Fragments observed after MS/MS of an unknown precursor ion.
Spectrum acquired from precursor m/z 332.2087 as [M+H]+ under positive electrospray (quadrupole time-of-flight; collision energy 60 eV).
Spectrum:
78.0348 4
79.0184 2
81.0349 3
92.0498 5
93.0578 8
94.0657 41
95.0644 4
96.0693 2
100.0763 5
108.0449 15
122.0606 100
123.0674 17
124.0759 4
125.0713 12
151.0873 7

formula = C17H25N5O2
smiles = COc1ccc(CNCC2OCCN(C)C2c2ccnn2C)cn1
